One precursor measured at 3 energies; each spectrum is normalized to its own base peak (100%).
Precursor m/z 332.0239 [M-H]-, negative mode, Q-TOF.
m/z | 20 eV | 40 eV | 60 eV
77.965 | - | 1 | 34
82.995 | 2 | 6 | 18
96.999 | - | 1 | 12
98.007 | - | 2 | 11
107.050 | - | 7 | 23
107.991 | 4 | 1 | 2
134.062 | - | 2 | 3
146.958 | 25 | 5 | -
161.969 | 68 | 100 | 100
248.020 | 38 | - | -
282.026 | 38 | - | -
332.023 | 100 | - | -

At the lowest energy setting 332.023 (C13H12F2NO3S2-) is the base peak; at the highest, 161.969 (C4H4NO2S2-) is.
What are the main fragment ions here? 282.026 C12H12NO3S2-, 248.020 C9H8F2NO3S-, 161.969 C4H4NO2S2-, 146.958 C4H3O2S2-, 107.050 C7H7O-, 77.965 NO2S-
Formula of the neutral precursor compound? C13H13F2NO3S2
Which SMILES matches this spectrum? c1(CNS(=O)(=O)c2ccsc2)cc(C)ccc1OC(F)F
